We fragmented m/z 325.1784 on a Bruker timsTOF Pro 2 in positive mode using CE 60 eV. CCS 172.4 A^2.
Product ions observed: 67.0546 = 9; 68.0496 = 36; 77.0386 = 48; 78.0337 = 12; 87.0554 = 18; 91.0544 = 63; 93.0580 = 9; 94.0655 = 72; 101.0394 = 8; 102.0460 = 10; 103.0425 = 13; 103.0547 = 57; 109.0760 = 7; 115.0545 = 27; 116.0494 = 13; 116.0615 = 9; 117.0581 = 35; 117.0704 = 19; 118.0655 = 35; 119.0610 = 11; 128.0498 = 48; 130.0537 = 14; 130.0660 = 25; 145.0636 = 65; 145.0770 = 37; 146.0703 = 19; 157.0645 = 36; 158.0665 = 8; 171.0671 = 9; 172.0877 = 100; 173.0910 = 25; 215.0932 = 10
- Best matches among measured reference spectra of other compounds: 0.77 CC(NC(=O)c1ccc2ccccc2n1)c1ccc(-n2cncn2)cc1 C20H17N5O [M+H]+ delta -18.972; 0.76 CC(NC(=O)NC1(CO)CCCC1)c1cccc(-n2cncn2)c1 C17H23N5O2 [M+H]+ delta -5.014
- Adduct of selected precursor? [M+H]+
- Neutral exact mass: 324.1699
- Which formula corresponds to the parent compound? C17H20N6O
- What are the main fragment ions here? 172.0877 C10H10N3+; 145.0770 C9H9N2+; 128.0498 C9H6N+; 103.0547 C8H7+; 94.0655 C6H8N+; 91.0544 C7H7+; 77.0386 C6H5+; 68.0496 C4H6N+
- Key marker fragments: 91.0544 = benzyl/tropylium, 77.0386 = phenyl
- Which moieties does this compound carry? urea, benzene ring
- Common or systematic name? 3-[2-(1H-pyrrol-1-yl)ethyl]-1-{1-[3-(1H-1,2,4-triazol-1-yl)phenyl]ethyl}urea
- Annotated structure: c1ncnn1-c1cccc(C(C)NC(=O)NCCn2cccc2)c1
